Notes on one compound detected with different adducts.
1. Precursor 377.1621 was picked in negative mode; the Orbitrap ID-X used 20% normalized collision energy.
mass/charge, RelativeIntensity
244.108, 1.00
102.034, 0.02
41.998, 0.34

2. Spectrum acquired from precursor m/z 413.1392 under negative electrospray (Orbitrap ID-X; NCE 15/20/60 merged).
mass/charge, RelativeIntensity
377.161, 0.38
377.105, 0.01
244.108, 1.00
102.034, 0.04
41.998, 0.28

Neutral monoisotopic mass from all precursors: 378.1694 from 377.1621 as [M-H]-, 378.1698 from 413.1392 as [M+Cl]-.
Formula: C21H22N4O3
Fragments: from the [M+Cl]- precursor, 377.161 C21H21N4O3-; 244.108 C13H14N3O2-; 102.034 C7H4N-; 41.998 CNO-
Smiles: CCOc1ncc(C)c2c1C(c1ccc(C#N)cc1OC)C(C(N)=O)=C(C)N2
Name: Finerenone
